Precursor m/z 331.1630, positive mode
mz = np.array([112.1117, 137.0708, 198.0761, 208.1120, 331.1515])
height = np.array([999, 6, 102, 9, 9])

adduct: [M+H]+
candidate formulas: C16H21F3N2O2 (+0.6 ppm), C8H24Cl2N10 (-1.6 ppm), C14H26F3O3P (-4.4 ppm); 24 CHNOPSFCl formulas within 5 ppm
formula: C16H21F3N2O2
smiles: CC1(C)CCCNC1C(=O)NCc1ccccc1OC(F)(F)F
instrument: Orbitrap ID-X
collision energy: NCE 30%
